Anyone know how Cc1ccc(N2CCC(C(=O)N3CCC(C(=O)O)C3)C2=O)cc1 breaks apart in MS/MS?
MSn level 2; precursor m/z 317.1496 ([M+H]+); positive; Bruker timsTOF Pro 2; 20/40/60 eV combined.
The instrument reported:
above 30% of base peak: [174.092,202.087,317.151]
5-30%: [98.060,116.071,118.066,146.097,299.140]
CCS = 176.3
